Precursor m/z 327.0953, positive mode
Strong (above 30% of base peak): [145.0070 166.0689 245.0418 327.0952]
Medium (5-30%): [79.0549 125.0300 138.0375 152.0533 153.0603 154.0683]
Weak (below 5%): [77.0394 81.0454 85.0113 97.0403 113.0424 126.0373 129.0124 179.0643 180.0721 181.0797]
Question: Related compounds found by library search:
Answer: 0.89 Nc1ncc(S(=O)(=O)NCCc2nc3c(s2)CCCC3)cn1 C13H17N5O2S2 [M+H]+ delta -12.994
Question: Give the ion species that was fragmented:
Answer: [M+H]+
Question: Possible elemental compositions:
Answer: C12H17ClF6O (+2.5 ppm), C13H18N4O2S2 (+2.8 ppm), C9H14F3N6O2P (+3.8 ppm), C8H16F2N8S2 (-8.3 ppm), C7H14F4N4O6 (+9.4 ppm); 82 CHNOPSFCl formulas within 10 ppm
Question: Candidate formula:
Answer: C13H18N4O2S2
Question: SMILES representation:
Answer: C(CNS(=O)(=O)c1cnn(C)c1)c1nc2c(s1)CCCC2
Question: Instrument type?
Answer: Bruker timsTOF Pro 2
Question: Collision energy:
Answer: stepped 20/40/60 eV
Question: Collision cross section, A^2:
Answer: 174.2
